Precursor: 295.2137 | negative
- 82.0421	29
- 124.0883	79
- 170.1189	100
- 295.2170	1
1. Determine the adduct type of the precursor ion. [M-H]-
2. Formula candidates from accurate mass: C15H28N4O2 (-0.8 ppm), C10H29ClN8 (+2.0 ppm), C12H29FN4O3 (-4.7 ppm), C13H27F3N4 (+7.4 ppm), C11H24N10 (+8.2 ppm); 7 CHNOPSFCl formulas within 10 ppm
3. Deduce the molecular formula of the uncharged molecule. C15H28N4O2
4. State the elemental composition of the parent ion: C15H27N4O2-
5. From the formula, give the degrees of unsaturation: 4
6. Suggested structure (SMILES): CCCC(O)(CCC)CNC(=O)Nc1ccnn1C(C)C
7. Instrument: Bruker timsTOF Pro 2
8. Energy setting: 20 eV
9. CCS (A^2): 179.3
